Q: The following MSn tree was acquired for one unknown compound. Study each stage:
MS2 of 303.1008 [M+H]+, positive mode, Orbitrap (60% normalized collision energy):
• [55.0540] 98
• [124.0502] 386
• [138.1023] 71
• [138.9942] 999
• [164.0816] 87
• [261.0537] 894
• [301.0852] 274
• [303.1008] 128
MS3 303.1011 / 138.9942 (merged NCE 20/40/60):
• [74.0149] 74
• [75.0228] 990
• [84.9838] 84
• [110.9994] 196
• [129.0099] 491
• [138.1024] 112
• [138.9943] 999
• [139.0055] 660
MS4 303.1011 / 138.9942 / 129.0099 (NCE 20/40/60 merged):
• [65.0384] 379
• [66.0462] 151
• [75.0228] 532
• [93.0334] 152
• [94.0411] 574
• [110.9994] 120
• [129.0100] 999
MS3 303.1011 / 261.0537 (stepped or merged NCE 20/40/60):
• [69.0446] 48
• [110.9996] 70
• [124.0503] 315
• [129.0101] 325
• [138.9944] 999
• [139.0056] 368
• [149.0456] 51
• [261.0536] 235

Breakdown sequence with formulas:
C15H16ClN4O+, minus C8H12N4 gives C7H4ClO+
C15H16ClN4O+, minus C3H6 gives C12H10ClN4O+
Top-ranked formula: C15H15ClN4O. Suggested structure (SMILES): O=C(Nc1cnc(N2CCCC2)nc1)c1cccc(Cl)c1. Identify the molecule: 3-CHLORO-N-[2-(PYRROLIDIN-1-YL)PYRIMIDIN-5-YL]BENZAMIDE.
